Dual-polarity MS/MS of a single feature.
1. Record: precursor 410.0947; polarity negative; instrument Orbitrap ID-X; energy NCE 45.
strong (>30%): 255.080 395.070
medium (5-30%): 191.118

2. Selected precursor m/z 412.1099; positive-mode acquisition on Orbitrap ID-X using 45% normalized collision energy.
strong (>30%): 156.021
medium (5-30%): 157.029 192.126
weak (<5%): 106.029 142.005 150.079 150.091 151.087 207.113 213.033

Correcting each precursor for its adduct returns 411.1020 from 410.0947 as [M-H]-; 411.1026 from 412.1099 as [M+H]+.
1. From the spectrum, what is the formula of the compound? C18H22ClN3O4S
2. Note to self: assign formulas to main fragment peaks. from the [M+H]+ precursor, 156.021 C7H7ClNO+; 142.005 C6H5ClNO+
3. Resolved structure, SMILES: COc1ccc(NS(=O)(=O)c2cc3n(c2)CCCN(C(C)C)C3=O)cc1Cl
4. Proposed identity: N-(3-CHLORO-4-METHOXYPHENYL)-1-OXO-2-(PROPAN-2-YL)-1H,2H,3H,4H,5H-PYRROLO[1,2-A][1,4]DIAZEPINE-8-SULFONAMIDE
